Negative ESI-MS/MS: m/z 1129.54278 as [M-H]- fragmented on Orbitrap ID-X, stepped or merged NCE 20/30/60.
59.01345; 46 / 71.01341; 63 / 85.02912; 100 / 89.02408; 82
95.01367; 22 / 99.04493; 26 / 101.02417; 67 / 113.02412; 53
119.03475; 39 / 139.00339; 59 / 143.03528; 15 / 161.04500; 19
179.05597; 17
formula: C55H86O24
fragments: 119.03475 C4H7O4-; 113.02412 C5H5O3-; 101.02417 C4H5O3-; 99.04493 C5H7O2-; 89.02408 C3H5O3-; 85.02912 C4H5O2-; 71.01341 C3H3O2-; 59.01345 C2H3O2-
class: Prenol lipids / Terpene glycosides
groups: carboxylic acid; ester; alcohol; glycoside
smiles: CC=C(C)C(=O)OC1C(O)C2(COC(C)=O)C(O)CC3(C)C(=CCC4C5(C)CCC(OC6OC(C(=O)O)C(OC7OC(CO)C(O)C(O)C7O)C(O)C6OC6OC(CO)C(O)C(O)C6O)C(C)(CO)C5CCC43C)C2CC1(C)C
main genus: Aesculus
